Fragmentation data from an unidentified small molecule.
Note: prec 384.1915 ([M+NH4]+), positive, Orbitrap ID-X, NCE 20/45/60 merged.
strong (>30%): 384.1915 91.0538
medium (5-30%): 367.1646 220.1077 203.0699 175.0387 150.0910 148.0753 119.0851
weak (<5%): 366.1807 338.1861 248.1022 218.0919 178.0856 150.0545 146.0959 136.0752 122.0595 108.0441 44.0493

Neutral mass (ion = [M+NH4]+): 384.1915 - 18.0338 = 366.1577 Da.
Formula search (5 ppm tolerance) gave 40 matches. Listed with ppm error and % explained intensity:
C21H22N2O4 -0.8 ppm, 100%
C16H23ClN6O2 +1.6 ppm, 97%
C14H22N8O2S -2.6 ppm, 100%
C18H23FN2O5 -3.9 ppm, 100%
Tied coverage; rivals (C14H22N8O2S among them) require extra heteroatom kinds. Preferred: C21H22N2O4, -0.8 ppm, RDBE 12.
Can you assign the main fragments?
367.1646 C21H23N2O4+, loss of ammonia from the adduct (H3N)
203.0699 C12H11O3+, loss of C9H15N3O
175.0387 C10H7O3+, loss of C11H19N3O
150.0910 C9H12NO+, loss of C12H14N2O3
148.0753 C9H10NO+, loss of C12H16N2O3
122.0595 C7H8NO+, loss of C14H18N2O3
119.0851 C9H11+, loss of C12H15N3O4
91.0538 C7H7+, loss of C14H19N3O4
What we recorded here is 5-ETHOXY-2-METHYL-N-[4-(N-METHYLACETAMIDO)PHENYL]-1-BENZOFURAN-3-CARBOXAMIDE, with formula C21H22N2O4 and SMILES CCOc1ccc2oc(C)c(C(=O)Nc3ccc(N(C)C(C)=O)cc3)c2c1.
